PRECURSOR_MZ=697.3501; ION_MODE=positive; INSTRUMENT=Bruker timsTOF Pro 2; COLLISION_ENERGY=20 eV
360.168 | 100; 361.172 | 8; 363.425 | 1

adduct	[2M+Na]+
formula	C20H23N3O2
rdbe	11
